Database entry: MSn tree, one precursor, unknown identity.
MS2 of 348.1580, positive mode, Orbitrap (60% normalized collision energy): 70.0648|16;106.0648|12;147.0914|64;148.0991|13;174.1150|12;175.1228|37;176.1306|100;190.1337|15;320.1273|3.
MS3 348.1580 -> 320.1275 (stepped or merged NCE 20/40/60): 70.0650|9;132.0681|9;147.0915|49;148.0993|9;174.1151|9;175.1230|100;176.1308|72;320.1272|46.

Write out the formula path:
C17H23ClN5O+ -(C2H4)-> C15H19ClN5O+
So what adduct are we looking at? [M+H]+
Formula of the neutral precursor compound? C17H22ClN5O
Molecular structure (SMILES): c1(Cl)cnc(NCc2cc(C)nc(N3CCCC3)c2)nc1OCC
